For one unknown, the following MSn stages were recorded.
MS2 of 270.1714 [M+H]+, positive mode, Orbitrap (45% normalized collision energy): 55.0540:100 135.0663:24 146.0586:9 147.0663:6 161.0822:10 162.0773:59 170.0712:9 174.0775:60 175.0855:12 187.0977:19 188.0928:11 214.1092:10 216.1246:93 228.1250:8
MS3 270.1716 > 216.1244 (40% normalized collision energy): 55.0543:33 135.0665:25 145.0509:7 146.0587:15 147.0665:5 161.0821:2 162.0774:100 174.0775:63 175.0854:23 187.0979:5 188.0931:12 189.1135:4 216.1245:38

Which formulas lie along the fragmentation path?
C15H20N5+ -(C4H6)-> C11H14N5+
Q: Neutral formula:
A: C15H19N5
Q: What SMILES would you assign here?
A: Nc1ccc2c(N(CC3CC3)CC3CC3)ncnc2n1
